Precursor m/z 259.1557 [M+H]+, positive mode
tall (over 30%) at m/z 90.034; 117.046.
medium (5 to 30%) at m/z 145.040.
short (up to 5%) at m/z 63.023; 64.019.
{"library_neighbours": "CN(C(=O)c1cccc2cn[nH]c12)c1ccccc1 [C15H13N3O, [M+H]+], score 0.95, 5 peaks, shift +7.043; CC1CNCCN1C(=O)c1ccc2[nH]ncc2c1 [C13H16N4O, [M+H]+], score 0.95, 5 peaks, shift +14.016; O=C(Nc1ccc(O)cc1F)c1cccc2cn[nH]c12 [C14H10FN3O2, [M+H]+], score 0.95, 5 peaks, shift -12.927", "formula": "C14H18N4O", "smiles": "CC1CN(C)CCN1C(=O)c1cccc2cn[nH]c12", "instrument": "Bruker timsTOF Pro 2", "collision_energy": "60 eV", "ccs": "156.6"}
